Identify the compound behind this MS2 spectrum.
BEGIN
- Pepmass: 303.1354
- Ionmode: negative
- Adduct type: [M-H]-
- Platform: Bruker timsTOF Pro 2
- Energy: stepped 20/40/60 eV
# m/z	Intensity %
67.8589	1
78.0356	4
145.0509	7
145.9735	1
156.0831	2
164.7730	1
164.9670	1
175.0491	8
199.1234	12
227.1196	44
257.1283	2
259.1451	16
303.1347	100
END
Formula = C16H20N2O4
Smiles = COc1ncccc1C(=O)N1C(C(=O)O)CC2CCCCC21
Name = 1-(2-methoxypyridine-3-carbonyl)-octahydro-1H-indole-2-carboxylic acid
